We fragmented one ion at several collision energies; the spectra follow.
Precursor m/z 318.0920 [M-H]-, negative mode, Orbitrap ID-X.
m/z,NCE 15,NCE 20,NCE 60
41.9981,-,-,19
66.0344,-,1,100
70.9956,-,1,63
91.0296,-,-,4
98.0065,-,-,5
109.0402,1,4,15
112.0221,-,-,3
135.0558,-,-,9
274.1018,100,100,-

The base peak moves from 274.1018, C14H16N3OS-, at the lowest energy to 66.0344, C4H4N-, at the highest.
Q: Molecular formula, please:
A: C15H17N3O3S
Q: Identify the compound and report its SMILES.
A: Cc1nc(C2CCN(C(=O)c3ccc[nH]3)CC2)sc1C(=O)O
